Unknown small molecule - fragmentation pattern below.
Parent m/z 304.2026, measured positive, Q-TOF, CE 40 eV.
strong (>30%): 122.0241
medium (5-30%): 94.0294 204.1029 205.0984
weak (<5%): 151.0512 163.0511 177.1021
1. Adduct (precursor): [M+H]+
2. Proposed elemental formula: C17H25N3O2
3. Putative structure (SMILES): NC1CCCN(C(=O)c2ccnc(OC3CCCCC3)c2)C1
